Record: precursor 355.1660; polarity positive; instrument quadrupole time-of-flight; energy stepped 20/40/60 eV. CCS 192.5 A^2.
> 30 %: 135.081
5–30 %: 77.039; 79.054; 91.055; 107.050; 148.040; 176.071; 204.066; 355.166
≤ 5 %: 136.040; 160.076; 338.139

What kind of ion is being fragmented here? [M+H]+
Which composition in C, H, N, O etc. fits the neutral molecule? C20H22N2O4
Give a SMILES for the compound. CCOc1cccc(CNC(=O)CCCn2c(=O)oc3ccccc32)c1
